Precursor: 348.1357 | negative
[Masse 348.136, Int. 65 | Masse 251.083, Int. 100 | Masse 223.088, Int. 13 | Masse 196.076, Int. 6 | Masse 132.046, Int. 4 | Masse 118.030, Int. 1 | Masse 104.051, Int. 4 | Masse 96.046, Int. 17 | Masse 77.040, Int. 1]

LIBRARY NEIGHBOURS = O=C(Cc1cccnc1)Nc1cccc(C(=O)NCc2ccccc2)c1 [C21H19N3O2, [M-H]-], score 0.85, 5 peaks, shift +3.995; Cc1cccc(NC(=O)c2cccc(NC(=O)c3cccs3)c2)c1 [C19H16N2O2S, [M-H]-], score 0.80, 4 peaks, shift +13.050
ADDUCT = [M-H]-
NEUTRAL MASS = 349.1426
FORMULA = C20H19N3O3
PRECURSOR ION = C20H18N3O3-
GROUPS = amide; benzene ring
SMILES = O=C(NCc1cccc(C(=O)Nc2ccccc2)c1)c1oc(C)nc1C
INSTRUMENT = Bruker timsTOF Pro 2
COLLISION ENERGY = 20/40/60 eV combined
CCS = 196.3
